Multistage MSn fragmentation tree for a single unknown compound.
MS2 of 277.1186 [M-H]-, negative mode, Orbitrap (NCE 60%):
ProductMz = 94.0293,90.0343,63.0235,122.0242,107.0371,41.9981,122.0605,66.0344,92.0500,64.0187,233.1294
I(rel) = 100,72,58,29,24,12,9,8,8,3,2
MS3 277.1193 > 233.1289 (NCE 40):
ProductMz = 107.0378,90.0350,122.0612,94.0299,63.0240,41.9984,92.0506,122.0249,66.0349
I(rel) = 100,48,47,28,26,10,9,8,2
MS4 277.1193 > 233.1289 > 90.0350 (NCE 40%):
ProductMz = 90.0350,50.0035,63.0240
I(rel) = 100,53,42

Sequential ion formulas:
C14H17N2O4- -(CO2)-> C13H17N2O2- -(C7H13NO2)-> C6H4N-
1. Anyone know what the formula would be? C14H18N2O4
2. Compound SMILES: COCc1cncc(C(=O)N2CCCC(C(=O)O)C2)c1
